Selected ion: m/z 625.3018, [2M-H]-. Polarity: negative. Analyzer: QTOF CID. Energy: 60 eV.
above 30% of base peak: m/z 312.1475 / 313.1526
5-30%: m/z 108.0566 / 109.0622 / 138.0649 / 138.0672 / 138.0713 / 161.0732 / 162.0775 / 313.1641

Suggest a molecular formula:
C16H19N5O2
Enter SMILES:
C1(c2ncn[nH]2)OCCC1CNC(=O)c1cccnc1C1CC1
Library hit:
2-cyclopropyl-N-{[(2S,3S)-2-(1H-1,2,4-triazol-5-yl)oxolan-3-yl]methyl}pyridine-3-carboxamide
